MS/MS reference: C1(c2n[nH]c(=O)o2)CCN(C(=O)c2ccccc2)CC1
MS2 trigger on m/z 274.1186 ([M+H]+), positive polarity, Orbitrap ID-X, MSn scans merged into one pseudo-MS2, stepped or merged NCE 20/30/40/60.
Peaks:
major, above 30% of base peak: 105.033, 95.049, 51.023
moderate, 5-30%: 77.038, 274.119
minor, below 5%: 53.039
